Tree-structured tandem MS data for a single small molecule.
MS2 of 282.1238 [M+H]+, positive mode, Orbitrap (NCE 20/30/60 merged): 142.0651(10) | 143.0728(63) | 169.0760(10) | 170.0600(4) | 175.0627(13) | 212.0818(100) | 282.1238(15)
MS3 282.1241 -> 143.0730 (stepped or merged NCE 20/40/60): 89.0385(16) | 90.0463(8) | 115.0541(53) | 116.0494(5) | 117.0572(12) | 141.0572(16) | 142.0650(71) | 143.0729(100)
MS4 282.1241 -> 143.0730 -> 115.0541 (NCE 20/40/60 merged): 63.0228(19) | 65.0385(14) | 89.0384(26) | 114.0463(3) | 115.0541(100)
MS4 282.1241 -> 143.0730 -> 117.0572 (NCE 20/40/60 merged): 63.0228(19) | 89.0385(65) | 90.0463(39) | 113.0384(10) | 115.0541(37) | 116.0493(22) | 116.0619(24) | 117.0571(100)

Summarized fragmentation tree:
C16H16N3O2+ -(C6H7N2O2)-> C10H9N+ -(CH2N)-> C9H7+
C16H16N3O2+ -(C6H7N2O2)-> C10H9N+ -(C2H2)-> C8H7N+
1. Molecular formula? C16H15N3O2
2. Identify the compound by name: 4-methyl-6-[3-(oxolan-2-yl)-1,2,4-oxadiazol-5-yl]quinoline
3. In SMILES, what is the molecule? Cc1ccnc2ccc(-c3nc(C4CCCO4)no3)cc12
